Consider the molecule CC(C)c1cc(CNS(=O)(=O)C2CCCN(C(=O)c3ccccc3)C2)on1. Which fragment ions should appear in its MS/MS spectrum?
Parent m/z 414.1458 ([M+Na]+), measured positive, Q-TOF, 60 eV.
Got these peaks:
| peak_mz | Intensity | ion |
| :-: | :-: | :-: |
| 105.0336 | 100 | C7H5O+ |
| 139.9758 | 3 |  |
| 188.0756 | 4 |  |
| 225.0199 | 22 |  |
| 230.0273 | 27 |  |
| 246.1243 | 2 |  |
Ion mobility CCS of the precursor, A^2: 194.8
